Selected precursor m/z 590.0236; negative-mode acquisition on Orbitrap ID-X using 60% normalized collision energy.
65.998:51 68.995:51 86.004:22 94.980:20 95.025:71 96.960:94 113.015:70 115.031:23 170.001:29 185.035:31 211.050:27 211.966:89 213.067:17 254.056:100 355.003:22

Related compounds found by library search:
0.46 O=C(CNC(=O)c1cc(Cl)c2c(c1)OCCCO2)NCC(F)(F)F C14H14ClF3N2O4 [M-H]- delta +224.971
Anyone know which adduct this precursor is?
[M+Cl]-
Neutral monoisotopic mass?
555.0551
Identify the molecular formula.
C22H17Cl2F6N3O3
Assigned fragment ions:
213.067 C12H9N2O2-; 115.031 C4H4FN2O-; 95.025 C4H3N2O-; 68.995 CF3-; 65.998 C3NO-
Based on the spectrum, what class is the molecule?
Benzenoids > Benzene and substituted derivatives > Benzoic acids and derivatives
In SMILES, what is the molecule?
Cc1cc(C2=NOC(c3cc(Cl)cc(Cl)c3)(C(F)(F)F)C2)ccc1C(=O)NCC(=O)NCC(F)(F)F
Library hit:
Fluralaner
